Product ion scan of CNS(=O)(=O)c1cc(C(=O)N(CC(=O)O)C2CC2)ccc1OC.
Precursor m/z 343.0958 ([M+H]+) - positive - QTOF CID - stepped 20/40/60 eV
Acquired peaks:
big peaks	228.033
mid-size peaks	105.034,148.040,230.029
small peaks	77.039,92.050,104.026,120.045
CCS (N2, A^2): 178.0
